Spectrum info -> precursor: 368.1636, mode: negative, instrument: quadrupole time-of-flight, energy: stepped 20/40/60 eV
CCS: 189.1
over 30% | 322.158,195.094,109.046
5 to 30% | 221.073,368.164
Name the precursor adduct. [M+HCOO]-. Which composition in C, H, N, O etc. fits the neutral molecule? C16H22FN3O3. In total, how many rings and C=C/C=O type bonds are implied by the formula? 7. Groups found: amide; urea; benzene ring; aryl fluoride. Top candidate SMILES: O=C(Cc1ccc(F)cc1)NCCNC(=O)NCC1CCCO1.
